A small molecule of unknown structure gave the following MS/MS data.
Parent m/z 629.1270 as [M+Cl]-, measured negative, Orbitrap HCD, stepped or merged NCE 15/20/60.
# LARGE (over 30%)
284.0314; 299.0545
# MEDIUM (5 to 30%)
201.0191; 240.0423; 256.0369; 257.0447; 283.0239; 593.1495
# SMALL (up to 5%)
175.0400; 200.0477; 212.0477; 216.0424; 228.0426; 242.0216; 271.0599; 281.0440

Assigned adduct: [M+Cl]-. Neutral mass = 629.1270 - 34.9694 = 594.1576 Da.
449 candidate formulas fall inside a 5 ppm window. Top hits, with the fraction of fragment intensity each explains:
C30H20F2N8O4 +0.1 ppm, 100%
C38H24F2N2OS -0.2 ppm, 100%
C32H32ClO7P +0.3 ppm, 100%
C32H23F5N2O4 -0.3 ppm, 100%
C27H30O15 -1.5 ppm, 100%
Equal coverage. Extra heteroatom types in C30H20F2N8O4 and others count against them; C27H30O15 stands (-1.5 ppm, RDBE 13).
My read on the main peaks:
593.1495 C27H29O15-, loss of hydrogen chloride (ClH)
283.0239 C15H7O6-, loss of C12H23ClO9
257.0447 C14H9O5-, loss of C13H21ClO10
256.0369 C14H8O5-, loss of C13H22ClO10
201.0191 C11H5O4-, loss of C16H25ClO11
Which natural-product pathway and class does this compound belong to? Shikimates and Phenylpropanoids > Coumarins > Simple coumarins
Hence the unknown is COc1cc(OC2OC(COC3OCC(O)(CO)C3O)C(O)C(O)C2O)c2c(-c3ccc(O)c(O)c3)cc(=O)oc2c1, corresponding to C27H30O15.
